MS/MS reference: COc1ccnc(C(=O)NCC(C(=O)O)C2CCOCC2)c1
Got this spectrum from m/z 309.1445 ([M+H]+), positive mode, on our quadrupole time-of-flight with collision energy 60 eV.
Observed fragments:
strong (>30%): 108.045
medium (5-30%): 77.038 93.021 95.049
weak (<5%): 67.054 78.034 91.054
CCS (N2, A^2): 174.2
